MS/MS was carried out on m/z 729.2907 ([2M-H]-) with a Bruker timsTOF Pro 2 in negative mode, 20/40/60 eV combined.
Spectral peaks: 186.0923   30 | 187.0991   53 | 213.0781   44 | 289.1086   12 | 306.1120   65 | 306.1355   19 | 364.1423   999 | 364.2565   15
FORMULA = C19H19N5O3
SMILES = CCc1n[nH]c(-c2ccccc2NC(=O)c2ccc(OCC(N)=O)cc2)n1
